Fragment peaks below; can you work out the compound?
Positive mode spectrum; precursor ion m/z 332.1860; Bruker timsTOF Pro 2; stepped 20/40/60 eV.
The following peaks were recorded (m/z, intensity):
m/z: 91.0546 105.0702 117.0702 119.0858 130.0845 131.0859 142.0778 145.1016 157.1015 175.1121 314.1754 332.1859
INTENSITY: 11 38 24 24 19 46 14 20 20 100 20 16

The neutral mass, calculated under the [M+H]+ assumption, is 332.1860 - 1.0073 = 331.1787 Da.
There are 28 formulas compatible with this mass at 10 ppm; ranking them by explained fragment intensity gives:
C19H25NO4 +1.1 ppm, 94%
C17H22FN5O -6.4 ppm, 89%
C15H21N7O2 +9.2 ppm, 89%
C17H27F2NOS +1.8 ppm, 84%
C13H26N5O3P +4.2 ppm, 84%
Preferred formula C19H25NO4 -- +1.1 ppm, RDBE 8, strongest fragment support.
Given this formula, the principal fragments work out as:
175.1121 C12H15O+, loss of C7H11NO3
131.0859 C10H11+, loss of C9H15NO4
119.0858 C9H11+, loss of C10H15NO4
117.0702 C9H9+, loss of C10H17NO4
105.0702 C8H9+, loss of C11H17NO4
Solution: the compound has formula C19H25NO4 and SMILES Cc1ccccc1C1(C(=O)N2CCCC2CC(=O)O)CCOCC1.
